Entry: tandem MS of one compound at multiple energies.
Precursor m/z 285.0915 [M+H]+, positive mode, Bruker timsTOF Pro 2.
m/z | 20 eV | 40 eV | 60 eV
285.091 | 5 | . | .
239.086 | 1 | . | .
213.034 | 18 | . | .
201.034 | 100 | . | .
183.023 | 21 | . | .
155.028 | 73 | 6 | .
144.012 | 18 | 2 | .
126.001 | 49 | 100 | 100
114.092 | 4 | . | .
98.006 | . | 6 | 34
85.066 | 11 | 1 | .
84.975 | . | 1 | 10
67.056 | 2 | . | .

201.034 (C7H9N2O3S+) rules the low-energy spectrum, and 126.001 (C5H4NOS+) rules the high-energy one.
Assigned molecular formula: C12H16N2O4S
Propose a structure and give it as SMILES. OC(=O)CN(C(=O)c1csc(C)n1)C1CCOCC1
